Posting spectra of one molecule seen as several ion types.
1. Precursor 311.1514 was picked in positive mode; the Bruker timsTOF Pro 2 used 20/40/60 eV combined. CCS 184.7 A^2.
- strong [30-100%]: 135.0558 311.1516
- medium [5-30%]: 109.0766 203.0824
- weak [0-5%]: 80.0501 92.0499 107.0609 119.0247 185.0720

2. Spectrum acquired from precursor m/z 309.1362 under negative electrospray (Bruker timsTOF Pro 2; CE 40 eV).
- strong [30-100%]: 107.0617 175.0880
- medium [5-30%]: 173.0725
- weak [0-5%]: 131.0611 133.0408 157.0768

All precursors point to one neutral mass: 310.1441 from 311.1514 as [M+H]+, 310.1435 from 309.1362 as [M-H]-.
{"formula": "C17H18N4O2", "fragments": "from the [M-H]- precursor, 175.0880 C10H11N2O-; 173.0725 C10H9N2O-; 133.0408 C7H5N2O-; 107.0617 C6H7N2-", "smiles": "Cc1ccc(NC(=O)C2(C(=O)Nc3ccc(C)nc3)CC2)cn1"}
